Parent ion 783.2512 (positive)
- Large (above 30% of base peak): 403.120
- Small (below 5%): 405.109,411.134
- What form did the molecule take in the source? [2M+Na]+
- Enter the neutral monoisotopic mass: 380.1307
- Neutral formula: C20H20N4O2S
- Fragmentation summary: 403.120 C20H20N4NaO2S+
- MS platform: Bruker timsTOF Pro 2
- Which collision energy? stepped 20/40/60 eV
- CCS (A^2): 278.6
